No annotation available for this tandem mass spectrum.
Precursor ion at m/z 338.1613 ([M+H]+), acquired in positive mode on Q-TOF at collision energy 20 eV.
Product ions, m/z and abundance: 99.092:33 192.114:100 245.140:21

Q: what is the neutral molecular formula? C18H19N5O2
So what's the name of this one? 1-[(3-phenyl-1,2,4-oxadiazol-5-yl)methyl]-4-(1H-pyrrole-2-carbonyl)piperazine
Proposed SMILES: O=C(c1ccc[nH]1)N1CCN(Cc2nc(-c3ccccc3)no2)CC1
